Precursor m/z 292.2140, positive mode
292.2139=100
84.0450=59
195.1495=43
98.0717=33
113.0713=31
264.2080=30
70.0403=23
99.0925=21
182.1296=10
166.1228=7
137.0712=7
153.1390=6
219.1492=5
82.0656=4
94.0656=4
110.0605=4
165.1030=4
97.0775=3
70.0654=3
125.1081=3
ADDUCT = [M+H]+
CANDIDATE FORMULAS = C12H26FN5O2 (-1.1 ppm), C15H25N5O (+2.8 ppm), C15H33NS2 (+4.4 ppm), C12H29N5OS (-8.8 ppm); 7 CHNOPSFCl formulas within 10 ppm
FORMULA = C15H25N5O
RDBE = 6
SMILES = CCn1nncc1CNC1CC(=O)N(C2CCCCC2)C1
INSTRUMENT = Bruker timsTOF Pro 2
COLLISION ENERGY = stepped 20/40/60 eV
CCS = 172.1
